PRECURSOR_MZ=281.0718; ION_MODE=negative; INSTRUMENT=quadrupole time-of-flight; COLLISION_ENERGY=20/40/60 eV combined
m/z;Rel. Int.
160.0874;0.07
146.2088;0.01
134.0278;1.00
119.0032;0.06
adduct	[M-H]-
formula	C11H14N4O3S
smiles	CC(C)(NS(C)(=O)=O)c1nc(-c2ccncc2)no1
name	N-{2-[3-(pyridin-4-yl)-1,2,4-oxadiazol-5-yl]propan-2-yl}methanesulfonamide
